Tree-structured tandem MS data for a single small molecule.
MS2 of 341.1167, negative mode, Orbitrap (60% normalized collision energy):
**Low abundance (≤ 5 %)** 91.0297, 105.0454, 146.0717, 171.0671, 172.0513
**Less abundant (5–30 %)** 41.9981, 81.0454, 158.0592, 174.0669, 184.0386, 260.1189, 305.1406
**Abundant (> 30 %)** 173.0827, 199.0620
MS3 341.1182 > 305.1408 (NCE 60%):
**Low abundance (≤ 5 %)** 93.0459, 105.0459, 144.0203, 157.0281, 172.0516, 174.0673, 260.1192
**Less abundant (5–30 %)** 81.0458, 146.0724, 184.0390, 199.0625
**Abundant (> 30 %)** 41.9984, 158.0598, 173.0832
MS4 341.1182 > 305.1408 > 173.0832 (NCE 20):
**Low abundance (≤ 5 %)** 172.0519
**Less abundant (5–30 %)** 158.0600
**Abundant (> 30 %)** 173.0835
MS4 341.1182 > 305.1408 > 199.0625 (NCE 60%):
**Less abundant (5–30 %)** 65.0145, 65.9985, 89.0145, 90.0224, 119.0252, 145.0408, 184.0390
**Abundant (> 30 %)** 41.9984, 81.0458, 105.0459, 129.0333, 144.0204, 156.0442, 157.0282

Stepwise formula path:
C18H18ClN4O- -(ClH)-> C18H17N4O- -(C9H8O)-> C9H9N4-
C18H18ClN4O- -(ClH)-> C18H17N4O- -(C8H10)-> C10H7N4O-
Question: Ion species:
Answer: [M+Cl]-
Question: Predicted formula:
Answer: C18H18N4O
Question: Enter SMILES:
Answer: Cc1ccc(C)c(C(=O)Nc2ccc(-n3ccnc3C)nc2)c1
